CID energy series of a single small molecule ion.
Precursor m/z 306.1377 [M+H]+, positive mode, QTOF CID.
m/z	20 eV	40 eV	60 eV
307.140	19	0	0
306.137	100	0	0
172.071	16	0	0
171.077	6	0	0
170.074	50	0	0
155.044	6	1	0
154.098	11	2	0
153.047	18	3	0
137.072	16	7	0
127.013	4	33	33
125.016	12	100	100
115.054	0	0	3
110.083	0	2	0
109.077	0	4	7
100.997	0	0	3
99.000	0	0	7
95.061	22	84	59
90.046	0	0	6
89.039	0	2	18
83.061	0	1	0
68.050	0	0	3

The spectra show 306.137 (C16H21ClN3O+) as the strongest signal at low energy, with 125.016 (C7H6Cl+) taking its place at high energy.
1. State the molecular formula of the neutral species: C16H20ClN3O
2. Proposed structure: CC(Cc1ccccc1Cl)NC(=O)CCc1cnn(C)c1
3. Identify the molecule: N-[1-(2-chlorophenyl)propan-2-yl]-3-(1-methyl-1H-pyrazol-4-yl)propanamide
